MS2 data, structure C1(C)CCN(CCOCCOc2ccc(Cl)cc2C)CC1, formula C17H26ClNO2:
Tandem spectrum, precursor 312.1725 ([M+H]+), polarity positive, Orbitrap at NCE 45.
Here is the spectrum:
{312.1722, 96} {146.0962, 52} {126.1274, 1000} {112.1118, 138} {98.0961, 116} {84.0805, 313} {69.0696, 80} {58.0649, 207} {56.0493, 47} {55.0541, 46}
